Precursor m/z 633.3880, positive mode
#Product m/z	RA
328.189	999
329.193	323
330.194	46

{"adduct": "[2M+Na]+", "formula": "C18H27NO3", "rdbe": "6", "instrument": "Bruker timsTOF Pro 2", "collision_energy": "60 eV", "ccs": "252.4"}
